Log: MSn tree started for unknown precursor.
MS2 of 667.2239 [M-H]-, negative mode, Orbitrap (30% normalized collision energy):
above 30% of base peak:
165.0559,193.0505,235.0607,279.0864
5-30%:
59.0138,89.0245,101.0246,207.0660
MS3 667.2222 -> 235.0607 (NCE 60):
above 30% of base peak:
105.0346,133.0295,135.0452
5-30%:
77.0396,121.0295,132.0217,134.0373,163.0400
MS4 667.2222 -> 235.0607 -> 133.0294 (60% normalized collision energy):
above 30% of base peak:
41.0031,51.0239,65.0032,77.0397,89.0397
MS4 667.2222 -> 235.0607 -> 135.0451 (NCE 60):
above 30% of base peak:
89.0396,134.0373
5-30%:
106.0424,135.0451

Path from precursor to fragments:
C31H39O16- -(C19H28O11)-> C12H11O5- -(C4H6O3)-> C8H5O2-
C31H39O16- -(C19H28O11)-> C12H11O5- -(C4H4O3)-> C8H7O2-
Formula	C31H40O16
Name	Scropheanoside I
Smiles	COc1ccc(C=CC(=O)OC2C(C)OC(OC3C=C(CO)C4C(OC5OC(CO)C(O)C(O)C5O)OC=CC34)C(O)C2O)cc1O
